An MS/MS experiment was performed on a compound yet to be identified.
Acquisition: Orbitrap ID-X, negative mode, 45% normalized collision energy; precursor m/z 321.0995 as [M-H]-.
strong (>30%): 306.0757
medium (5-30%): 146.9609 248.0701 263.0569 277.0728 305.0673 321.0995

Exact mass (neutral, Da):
322.1066
Detected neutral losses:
CH3 (a methyl radical) to 306.0757
Identify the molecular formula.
C17H14N4O3
Functional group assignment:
methoxy; benzene ring; pyrimidine
In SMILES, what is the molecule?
O(C)c1cc(OC)cc(-c2nc3c4ccccc4[nH]c(=O)n3n2)c1
